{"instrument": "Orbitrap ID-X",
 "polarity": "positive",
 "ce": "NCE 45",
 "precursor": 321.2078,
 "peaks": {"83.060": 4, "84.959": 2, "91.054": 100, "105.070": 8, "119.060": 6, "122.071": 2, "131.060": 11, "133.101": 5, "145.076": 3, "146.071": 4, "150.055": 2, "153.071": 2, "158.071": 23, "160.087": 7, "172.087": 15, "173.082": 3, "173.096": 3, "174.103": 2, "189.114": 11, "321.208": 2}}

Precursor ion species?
[M+H]+
If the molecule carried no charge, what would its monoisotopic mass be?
320.2001
Parent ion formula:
C20H25N4+
Q: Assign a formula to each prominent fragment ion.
172.087 C10H10N3+, 158.071 C9H8N3+, 91.054 C7H7+
Which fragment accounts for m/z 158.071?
C9H8N3+
Neutral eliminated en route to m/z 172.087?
C10H15N
Characteristic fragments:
91.054 = benzyl/tropylium
From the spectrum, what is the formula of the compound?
C20H24N4
In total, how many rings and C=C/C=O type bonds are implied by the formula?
11
Can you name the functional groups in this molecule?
secondary amine; benzene ring; pyridine; imidazole
Enter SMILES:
c1cn(-c2ncccc2CNC(c2ccccc2)C(C)C)c(C)n1
